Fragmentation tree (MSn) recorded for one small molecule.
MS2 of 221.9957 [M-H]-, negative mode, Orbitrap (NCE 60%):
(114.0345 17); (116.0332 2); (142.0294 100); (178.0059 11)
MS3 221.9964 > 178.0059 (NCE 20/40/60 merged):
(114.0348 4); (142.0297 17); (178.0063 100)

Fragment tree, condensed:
C10H5ClNO3- -(CO2)-> C9H5ClNO-
Q: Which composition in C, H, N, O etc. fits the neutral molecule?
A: C10H6ClNO3
Q: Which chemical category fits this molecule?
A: Quinolines and derivatives / Quinoline carboxylic acids
Q: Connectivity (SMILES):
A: O=C(O)c1cc(=O)c2ccc(Cl)cc2[nH]1
Q: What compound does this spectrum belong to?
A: 7-Chlorokynurenic acid
